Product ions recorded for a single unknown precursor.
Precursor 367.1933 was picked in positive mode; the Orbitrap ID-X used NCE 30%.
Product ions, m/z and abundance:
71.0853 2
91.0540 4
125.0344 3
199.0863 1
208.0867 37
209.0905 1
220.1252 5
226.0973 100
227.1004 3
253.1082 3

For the [M+H-H2O]+ case the neutral comes to 367.1933 + 17.0033 = 384.1966 Da.
The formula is C19H25BN4O4 (-0.8 ppm, RDBE 10).
Peak-by-peak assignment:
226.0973 C13H12N3O+, loss of C6H12BNO2
208.0867 C13H10N3+, loss of C6H14BNO3
91.0540 C7H7+, loss of C12H17BN4O3; benzyl/tropylium
Interpreted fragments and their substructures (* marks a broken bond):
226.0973 *C(Cc1ccccc1)NC(=O)c1cnccn1
91.0540 *Cc1ccccc1
Result: Bortezomib | C19H25BN4O4 | CC(C)CC(NC(=O)C(Cc1ccccc1)NC(=O)c1cnccn1)B(O)O
What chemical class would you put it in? Amino acids, peptides, and analogues
